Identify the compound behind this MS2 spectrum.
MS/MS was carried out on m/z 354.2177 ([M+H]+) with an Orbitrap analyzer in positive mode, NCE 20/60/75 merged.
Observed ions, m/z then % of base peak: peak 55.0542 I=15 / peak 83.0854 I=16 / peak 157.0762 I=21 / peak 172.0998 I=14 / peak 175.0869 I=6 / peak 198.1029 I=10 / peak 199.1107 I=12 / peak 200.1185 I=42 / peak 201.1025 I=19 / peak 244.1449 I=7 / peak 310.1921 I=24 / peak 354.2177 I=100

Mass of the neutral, [M+H]+ basis: 354.2177 - 1.0073 = 353.2104 Da
My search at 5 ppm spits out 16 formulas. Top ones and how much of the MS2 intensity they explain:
C21H27N3O2 +0.3 ppm, 100%
C11H25F2N9O2 +1.4 ppm, 79%
C14H27N9S -1.7 ppm, 65%
C14H24FN9O +4.6 ppm, 95%
C11H28FN9OS -4.9 ppm, 61%
Formula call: C21H27N3O2 | +0.3 ppm | RDBE 10
Fragment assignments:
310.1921 C19H24N3O+, loss of C2H4O
201.1025 C12H13N2O+, loss of C9H15NO
200.1185 C12H14N3+, loss of C9H14O2
157.0762 C10H9N2+, loss of C11H19NO2
83.0854 C6H11+, loss of C15H17N3O2
Structural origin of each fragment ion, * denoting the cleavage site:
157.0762 *Nc1ccc2nc(*)cc(C)c2c1
83.0854 *C1CCCCC1
This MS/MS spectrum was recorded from Cc1cc(N2CCOCC2)nc2ccc(NC(=O)C3CCCCC3)cc12, which has the formula C21H27N3O2.
